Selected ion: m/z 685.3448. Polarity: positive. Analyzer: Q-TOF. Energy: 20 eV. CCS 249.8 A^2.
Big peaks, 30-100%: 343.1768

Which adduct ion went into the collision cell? [2M+H]+
Neutral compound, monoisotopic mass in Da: 342.1692
So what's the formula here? C18H22N4O3
Formula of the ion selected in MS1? C36H45N8O6+
Label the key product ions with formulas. 343.1768 C18H23N4O3+
